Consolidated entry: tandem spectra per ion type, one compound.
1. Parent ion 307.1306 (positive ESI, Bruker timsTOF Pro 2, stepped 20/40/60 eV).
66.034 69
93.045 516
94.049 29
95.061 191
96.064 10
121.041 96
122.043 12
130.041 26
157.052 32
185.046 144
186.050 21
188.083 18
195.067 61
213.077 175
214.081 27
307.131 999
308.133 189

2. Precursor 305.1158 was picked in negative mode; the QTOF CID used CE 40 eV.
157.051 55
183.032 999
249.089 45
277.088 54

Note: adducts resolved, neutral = 306.1233 from 307.1306 as [M+H]+; 306.1231 from 305.1158 as [M-H]-.
Formula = C16H14N6O
Fragments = from the [M-H]- precursor, 249.089 C13H9N6-, 183.032 C9H3N4O-, 157.051 C8H5N4-
Smiles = c12cc(C#N)ccc1n(CC)c(NC(=O)c1cnc(C)cn1)n2
